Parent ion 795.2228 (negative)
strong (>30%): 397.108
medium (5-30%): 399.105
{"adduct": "[2M-H]-", "formula": "C20H19ClN4O3", "precursor_ion": "C40H37Cl2N8O6-", "instrument": "Bruker timsTOF Pro 2", "collision_energy": "20/40/60 eV combined", "ccs": "277.7"}
